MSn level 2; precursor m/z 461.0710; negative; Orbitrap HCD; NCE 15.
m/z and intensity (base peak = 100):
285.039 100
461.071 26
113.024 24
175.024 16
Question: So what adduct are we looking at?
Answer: [M-H]-
Question: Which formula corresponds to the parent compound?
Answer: C21H18O12
Question: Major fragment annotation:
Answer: 285.039 C15H9O6-; 175.024 C6H7O6-; 113.024 C5H5O3-
Question: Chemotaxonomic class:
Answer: Phenylpropanoids and polyketides > Flavonoids > Flavonoid glycosides
Question: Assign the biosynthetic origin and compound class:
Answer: Shikimates and Phenylpropanoids; Flavonoids
Question: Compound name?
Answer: Scutellarin
Question: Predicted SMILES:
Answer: OC1C(Oc2cc3oc(-c4ccc(O)cc4)cc(=O)c3c(O)c2O)OC(C(=O)O)C(O)C1O
Question: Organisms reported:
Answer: Perilla frutescens, Scutellaria lateriflora, among others
